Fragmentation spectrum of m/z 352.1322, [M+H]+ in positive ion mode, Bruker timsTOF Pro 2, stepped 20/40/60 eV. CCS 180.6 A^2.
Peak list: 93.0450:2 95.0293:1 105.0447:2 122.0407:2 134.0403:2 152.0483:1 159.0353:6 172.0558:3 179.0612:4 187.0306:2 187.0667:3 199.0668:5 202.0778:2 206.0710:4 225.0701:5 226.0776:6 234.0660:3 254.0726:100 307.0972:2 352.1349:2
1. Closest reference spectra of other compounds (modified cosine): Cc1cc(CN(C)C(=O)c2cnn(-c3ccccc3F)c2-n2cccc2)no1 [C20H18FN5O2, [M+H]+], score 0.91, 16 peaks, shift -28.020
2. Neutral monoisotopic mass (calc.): 351.1244
3. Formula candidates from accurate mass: C17H14FN7O (+1.5 ppm), C12H24ClF2NO6 (-3.1 ppm), C12H22F4NO4P (+7.6 ppm); 73 CHNOPSFCl formulas within 10 ppm
4. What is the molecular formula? C17H14FN7O
5. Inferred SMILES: O=C(NCc1c[nH]nn1)c1cnn(-c2ccccc2F)c1-n1cccc1
